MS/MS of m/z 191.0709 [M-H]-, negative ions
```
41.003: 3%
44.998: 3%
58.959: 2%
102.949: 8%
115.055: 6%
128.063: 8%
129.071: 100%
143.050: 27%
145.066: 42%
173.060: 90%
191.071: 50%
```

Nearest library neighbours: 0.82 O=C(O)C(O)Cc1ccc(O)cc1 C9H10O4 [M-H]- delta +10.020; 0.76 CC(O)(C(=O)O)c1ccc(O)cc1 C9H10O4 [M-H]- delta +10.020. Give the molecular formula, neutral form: C11H12O3. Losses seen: H2O (water) to 173.060; CH2O2 (formic acid (or H2O + CO)) to 145.066. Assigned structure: O=C(O)C1(O)CCc2ccccc2C1. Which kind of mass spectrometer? Orbitrap ID-X, MSn scans merged into one pseudo-MS2. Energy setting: NCE 20/30/40/60 merged.
